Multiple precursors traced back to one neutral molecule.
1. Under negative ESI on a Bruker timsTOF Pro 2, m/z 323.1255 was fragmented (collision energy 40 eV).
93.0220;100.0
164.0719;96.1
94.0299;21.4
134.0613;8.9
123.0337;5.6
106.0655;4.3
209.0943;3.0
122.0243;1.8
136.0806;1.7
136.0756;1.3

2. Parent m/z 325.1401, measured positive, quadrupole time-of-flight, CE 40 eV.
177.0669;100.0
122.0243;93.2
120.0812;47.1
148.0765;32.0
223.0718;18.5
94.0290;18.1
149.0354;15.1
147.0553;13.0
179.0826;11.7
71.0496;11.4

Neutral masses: 324.1328 from 323.1255 as [M-H]-, 324.1328 from 325.1401 as [M+H]+.
Q: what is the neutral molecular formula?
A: C15H20N2O6
Q: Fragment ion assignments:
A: from the [M+H]+ precursor, 223.0718 C10H11N2O4+, 177.0669 C9H9N2O2+, 148.0765 C9H10NO+, 122.0243 C6H4NO2+, 120.0812 C8H10N+
Q: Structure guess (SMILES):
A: COCCC(NC(=O)c1ccnc(OC2CCOC2)c1)C(=O)O
